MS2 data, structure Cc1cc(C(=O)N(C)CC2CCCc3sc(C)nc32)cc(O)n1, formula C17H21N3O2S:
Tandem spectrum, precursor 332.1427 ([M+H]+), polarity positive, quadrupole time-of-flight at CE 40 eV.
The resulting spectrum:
81.0704 3 C6H9+
91.0548 18
97.0114 18 C5H5S+
108.0453 30 C6H6NO+
108.0813 3 C7H10N+
112.0223 2 C5H6NS+
125.0427 58 C7H9S+
132.0815 3
136.0400 48 C7H6NO2+
150.0380 2 C8H8NS+
152.0535 2 C8H10NS+
153.0613 2 C8H11NS+
154.0687 2 C8H12NS+
164.0535 7 C9H10NS+
166.0693 100 C9H12NS+
167.0826 4 C8H11N2O2+
195.0957 4 C10H15N2S+
332.1435 5 C17H22N3O2S+
Collision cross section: 181.7
